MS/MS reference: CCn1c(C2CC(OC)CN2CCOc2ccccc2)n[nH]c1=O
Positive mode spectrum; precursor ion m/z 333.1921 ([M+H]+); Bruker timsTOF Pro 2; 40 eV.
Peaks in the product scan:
94.066;0.508
96.082;0.049
121.066;0.055
188.108;1.000
220.134;0.825
Collision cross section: 179.5
